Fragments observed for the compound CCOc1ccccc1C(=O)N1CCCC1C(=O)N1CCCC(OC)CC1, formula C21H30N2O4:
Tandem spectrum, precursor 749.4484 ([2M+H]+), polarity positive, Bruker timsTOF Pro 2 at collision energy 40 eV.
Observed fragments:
strong (>30%): 218.119 246.112
medium (5-30%): 130.125
